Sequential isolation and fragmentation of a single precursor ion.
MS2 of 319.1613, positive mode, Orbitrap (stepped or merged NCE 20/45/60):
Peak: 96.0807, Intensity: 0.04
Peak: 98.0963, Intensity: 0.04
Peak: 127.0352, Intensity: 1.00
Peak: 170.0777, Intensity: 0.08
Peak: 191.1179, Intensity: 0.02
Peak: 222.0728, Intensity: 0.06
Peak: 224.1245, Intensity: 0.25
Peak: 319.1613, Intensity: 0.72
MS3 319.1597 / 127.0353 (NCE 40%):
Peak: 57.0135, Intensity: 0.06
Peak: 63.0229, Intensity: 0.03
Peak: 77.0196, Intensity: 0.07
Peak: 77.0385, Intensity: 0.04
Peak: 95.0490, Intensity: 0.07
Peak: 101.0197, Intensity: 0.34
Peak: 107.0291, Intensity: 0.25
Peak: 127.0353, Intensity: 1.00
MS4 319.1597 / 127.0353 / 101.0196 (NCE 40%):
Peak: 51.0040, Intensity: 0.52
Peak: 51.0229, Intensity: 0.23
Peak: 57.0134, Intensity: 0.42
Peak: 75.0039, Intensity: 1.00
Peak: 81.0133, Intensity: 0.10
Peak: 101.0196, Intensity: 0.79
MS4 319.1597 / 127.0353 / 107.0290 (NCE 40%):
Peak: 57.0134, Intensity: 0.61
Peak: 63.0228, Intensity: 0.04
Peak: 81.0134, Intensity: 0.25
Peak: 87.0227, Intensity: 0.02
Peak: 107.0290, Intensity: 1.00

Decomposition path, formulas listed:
C18H21F2N2O+, minus C11H16N2O gives C7H5F2+, minus C2H2 gives C5H3F2+
C18H21F2N2O+, minus C11H16N2O gives C7H5F2+, minus FH gives C7H4F+
Anyone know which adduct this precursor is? [M+H]+
Provide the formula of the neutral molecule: C18H20F2N2O
Connectivity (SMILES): Fc1cccc(F)c1CN1CCCC(COc2ccncc2)C1
